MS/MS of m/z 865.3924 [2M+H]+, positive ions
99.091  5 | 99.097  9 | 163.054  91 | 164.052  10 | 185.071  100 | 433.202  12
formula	C20H28N6O3S
rdbe	10
smiles	Cc1cnn(-c2ccc(C(=O)N3CCN(S(=O)(=O)N4CCN(C)CC4)CC3)cc2)c1
name	1-methyl-4-({4-[4-(4-methyl-1H-pyrazol-1-yl)benzoyl]piperazin-1-yl}sulfonyl)piperazine
instrument	Bruker timsTOF Pro 2
collision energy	60 eV
ccs	283.0
